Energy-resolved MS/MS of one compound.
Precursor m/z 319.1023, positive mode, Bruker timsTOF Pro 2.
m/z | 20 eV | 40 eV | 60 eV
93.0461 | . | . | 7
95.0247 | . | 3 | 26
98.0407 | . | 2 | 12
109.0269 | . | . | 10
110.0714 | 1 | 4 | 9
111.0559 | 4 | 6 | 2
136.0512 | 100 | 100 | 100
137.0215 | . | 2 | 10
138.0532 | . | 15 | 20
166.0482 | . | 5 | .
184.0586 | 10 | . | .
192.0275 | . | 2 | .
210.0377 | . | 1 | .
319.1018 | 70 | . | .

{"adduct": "[M+H]+", "formula": "C12H13F3N4O3", "name": "(3S,4S)-1-[(2-methylpyrimidin-4-yl)carbamoyl]-4-(trifluoromethyl)pyrrolidine-3-carboxylic acid", "smiles": "Cc1nccc(NC(=O)N2CC(C(=O)O)C(C(F)(F)F)C2)n1"}
